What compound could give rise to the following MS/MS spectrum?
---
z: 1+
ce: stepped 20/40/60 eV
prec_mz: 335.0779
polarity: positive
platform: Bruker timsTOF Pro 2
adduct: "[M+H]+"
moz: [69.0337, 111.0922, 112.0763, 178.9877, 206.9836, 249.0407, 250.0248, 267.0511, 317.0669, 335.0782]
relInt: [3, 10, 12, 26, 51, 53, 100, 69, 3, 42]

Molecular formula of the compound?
C14H14ClF3N2O2
Candidate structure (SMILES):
O=C(NCCNC(=O)C1CC1)c1cc(Cl)cc(C(F)(F)F)c1
